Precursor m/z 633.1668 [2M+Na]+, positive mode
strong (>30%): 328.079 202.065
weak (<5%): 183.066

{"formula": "C16H16FNO2S", "instrument": "Bruker timsTOF Pro 2", "collision_energy": "40 eV", "ccs": "245.4"}
